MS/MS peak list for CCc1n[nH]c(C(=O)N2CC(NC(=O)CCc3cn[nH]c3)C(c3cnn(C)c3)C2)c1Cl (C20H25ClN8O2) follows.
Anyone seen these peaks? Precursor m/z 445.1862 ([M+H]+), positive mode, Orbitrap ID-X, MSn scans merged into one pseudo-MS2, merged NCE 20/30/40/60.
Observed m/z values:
68.0494:10[C4H6N+] 81.0447:24[C4H5N2+] 95.0604:27[C5H7N2+] 121.0761:11[C7H9N2+] 133.0760:30[C8H9N2+] 150.1026:100[C8H12N3+] 157.0164:14[C6H6ClN2O+] 175.0271:76 289.1775:15[C14H21N6O+] 306.1120:14[C14H17ClN5O+] 323.1385:45[C14H20ClN6O+] 445.1862:33[C20H26ClN8O2+]
